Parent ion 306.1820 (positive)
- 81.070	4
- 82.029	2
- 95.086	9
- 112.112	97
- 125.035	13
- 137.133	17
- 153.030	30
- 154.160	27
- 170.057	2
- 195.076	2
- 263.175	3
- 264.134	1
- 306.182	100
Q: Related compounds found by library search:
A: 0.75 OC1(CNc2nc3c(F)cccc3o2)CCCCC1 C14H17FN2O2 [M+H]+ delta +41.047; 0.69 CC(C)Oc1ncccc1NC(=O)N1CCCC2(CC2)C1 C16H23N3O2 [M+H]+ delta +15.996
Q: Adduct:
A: [M+H]+
Q: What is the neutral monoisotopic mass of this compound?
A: 305.1739
Q: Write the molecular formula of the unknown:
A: C16H23N3O3
Q: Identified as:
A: 1-{2-[3,3-dimethyl-2-(prop-2-en-1-yl)piperidin-1-yl]-2-oxoethyl}-1,2,3,4-tetrahydropyrimidine-2,4-dione
Q: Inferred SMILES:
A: C=CCC1N(C(=O)Cn2ccc(=O)[nH]c2=O)CCCC1(C)C
Q: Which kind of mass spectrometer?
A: Bruker timsTOF Pro 2
Q: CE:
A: 20 eV
Q: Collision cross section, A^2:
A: 170.2
